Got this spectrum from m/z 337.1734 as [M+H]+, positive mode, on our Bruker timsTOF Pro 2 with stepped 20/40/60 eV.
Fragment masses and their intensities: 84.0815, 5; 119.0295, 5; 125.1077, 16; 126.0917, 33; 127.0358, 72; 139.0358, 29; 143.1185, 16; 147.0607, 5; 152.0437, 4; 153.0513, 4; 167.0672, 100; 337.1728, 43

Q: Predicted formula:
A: C18H22F2N2O2
Q: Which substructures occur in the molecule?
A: amide; lactam; benzene ring; aryl fluoride
Q: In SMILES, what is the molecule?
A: CC1(C)NC(=O)CCC1NC(=O)C1(c2ccc(F)cc2F)CCC1
Q: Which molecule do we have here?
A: 1-(2,4-difluorophenyl)-N-(2,2-dimethyl-6-oxopiperidin-3-yl)cyclobutane-1-carboxamide
